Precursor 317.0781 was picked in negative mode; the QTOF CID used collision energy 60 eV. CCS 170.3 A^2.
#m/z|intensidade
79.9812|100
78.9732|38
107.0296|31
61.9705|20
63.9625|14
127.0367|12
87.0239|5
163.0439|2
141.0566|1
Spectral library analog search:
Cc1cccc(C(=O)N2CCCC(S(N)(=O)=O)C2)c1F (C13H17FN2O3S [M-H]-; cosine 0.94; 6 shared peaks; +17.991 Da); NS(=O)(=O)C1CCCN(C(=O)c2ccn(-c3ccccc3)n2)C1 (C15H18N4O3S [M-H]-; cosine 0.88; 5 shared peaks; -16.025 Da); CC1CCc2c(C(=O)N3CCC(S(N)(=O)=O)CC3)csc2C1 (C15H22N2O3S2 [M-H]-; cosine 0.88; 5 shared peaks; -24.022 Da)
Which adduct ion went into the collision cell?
[M-H]-
Provide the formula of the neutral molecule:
C13H16F2N2O3S
Notes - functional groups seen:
amide, sulfonamide, benzene ring, piperidine
Write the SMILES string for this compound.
NS(=O)(=O)C1CCCN(C(=O)c2ccc(C(F)F)cc2)C1
